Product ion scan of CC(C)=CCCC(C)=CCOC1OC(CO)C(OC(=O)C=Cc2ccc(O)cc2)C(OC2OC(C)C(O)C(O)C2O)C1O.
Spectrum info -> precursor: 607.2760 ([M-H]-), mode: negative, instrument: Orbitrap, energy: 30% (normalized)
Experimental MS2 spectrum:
major, above 30% of base peak: 145.0292. moderate, 5-30%: 163.0397. minor, below 5%: 113.0242.
